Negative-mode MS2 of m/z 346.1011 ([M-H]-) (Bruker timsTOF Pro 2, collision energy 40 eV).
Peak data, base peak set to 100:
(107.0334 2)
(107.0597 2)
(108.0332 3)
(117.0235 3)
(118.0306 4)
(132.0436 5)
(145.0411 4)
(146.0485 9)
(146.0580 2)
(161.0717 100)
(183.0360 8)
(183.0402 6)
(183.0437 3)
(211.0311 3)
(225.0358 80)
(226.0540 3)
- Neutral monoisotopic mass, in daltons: 347.1081
- Identify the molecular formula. C17H15F2N3O3
- Peak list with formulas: 146.0485 C8H6N2O-, 145.0411 C8H5N2O-
- What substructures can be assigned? methoxy, benzene ring
- Structural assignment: COc1cccc(CNc2nnc(-c3cccc(OC(F)F)c3)o2)c1
- What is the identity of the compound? 5-[3-(difluoromethoxy)phenyl]-N-[(3-methoxyphenyl)methyl]-1,3,4-oxadiazol-2-amine
